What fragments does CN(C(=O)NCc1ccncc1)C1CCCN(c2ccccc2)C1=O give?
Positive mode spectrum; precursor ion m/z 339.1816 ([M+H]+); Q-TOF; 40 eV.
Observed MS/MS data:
**30-100%** 84.0820 [C5H10N+]; 92.0506 [C6H6N+]; 135.0563 [C7H7N2O+]; 147.0564 [C8H7N2O+]; 189.1031 [C11H13N2O+]; 204.0776 [C10H10N3O2+]
**5-30%** 112.0768 [C6H10NO+]; 246.1245 [C13H16N3O2+]
CCS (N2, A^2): 172.9
